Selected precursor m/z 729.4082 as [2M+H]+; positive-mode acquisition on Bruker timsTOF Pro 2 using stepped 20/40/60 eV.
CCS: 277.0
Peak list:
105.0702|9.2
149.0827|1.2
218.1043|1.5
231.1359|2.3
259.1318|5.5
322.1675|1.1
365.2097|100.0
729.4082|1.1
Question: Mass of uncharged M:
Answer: 364.2012
Question: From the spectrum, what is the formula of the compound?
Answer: C20H24N6O
Question: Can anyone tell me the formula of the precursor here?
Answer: C40H49N12O2+
Question: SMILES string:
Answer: c1ccc(CN2CCN(C(=O)c3nc4nc(C)cc(C)n4n3)CC2)cc1C
